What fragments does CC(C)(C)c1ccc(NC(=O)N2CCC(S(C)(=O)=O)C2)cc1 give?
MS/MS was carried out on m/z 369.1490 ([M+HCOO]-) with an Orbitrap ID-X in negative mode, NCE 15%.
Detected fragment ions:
[323.1434,999] [78.9853,145] [44.9976,77]
